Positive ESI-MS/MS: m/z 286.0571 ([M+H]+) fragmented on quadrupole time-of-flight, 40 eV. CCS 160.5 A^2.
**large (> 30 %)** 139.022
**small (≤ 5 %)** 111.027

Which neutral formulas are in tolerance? C11H15Cl2F2NO (-0.2 ppm), C12H13ClFN3S (-1.6 ppm), C12H15NO3S2 (+1.7 ppm); 36 CHNOPSFCl formulas within 10 ppm. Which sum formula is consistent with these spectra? C12H15NO3S2. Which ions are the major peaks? 139.022 C7H7OS+. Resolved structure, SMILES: C1(NC(=O)c2cc(C)c(C)s2)(C(=O)O)CCSC1. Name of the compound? 3-(4,5-dimethylthiophene-2-amido)thiolane-3-carboxylic acid.
